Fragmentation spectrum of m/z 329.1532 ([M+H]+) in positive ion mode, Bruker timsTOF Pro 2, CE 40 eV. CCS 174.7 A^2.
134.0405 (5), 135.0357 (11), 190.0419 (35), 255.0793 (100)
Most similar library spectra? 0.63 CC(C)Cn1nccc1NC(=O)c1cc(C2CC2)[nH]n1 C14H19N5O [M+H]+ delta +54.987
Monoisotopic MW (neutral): 328.1448
Top-ranked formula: C16H17FN6O
Structure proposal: CC(C)(C)n1ccc(NC(=O)c2cnn(-c3ccc(F)cc3)n2)n1
